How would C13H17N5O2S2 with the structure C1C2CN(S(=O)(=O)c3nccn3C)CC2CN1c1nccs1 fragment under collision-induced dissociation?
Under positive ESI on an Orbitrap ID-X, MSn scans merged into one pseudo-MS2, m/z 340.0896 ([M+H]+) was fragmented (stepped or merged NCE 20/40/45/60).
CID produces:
44.049 6.5 = C2H6N+
58.995 9.4
68.049 4.3 = C4H6N+
80.049 4.1 = C5H6N+
82.065 6.6 = C5H8N+
83.060 4.5 = C4H7N2+
86.006 4.9 = C3H4NS+
94.065 8.1 = C6H8N+
95.073 4.9 = C6H9N+
99.013 8.5 = C4H5NS+
113.017 4.4 = C4H5N2S+
115.032 11.4 = C4H7N2S+
127.032 12.4 = C5H7N2S+
128.040 3.5 = C5H8N2S+
140.040 4.1 = C6H8N2S+
151.032 19.1 = C7H7N2S+
152.040 4.3 = C7H8N2S+
165.048 3.9 = C8H9N2S+
210.106 4.0
340.089 100.0 = C13H18N5O2S2+
